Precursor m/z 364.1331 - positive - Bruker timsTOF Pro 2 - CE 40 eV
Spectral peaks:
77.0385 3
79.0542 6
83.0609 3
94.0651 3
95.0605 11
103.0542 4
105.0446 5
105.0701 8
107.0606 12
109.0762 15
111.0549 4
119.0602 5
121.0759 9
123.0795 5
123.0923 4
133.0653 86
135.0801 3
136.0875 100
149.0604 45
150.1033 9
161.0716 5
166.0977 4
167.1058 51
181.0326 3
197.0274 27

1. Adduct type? [M+H]+
2. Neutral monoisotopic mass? 363.1253
3. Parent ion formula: C17H22N3O4S+
4. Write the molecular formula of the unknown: C17H21N3O4S
5. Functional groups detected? sulfonamide, benzene ring, morpholine, pyrazole
6. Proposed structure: CC1Cc2cc(S(=O)(=O)N3CCOC(c4cnn(C)c4)C3)ccc2O1
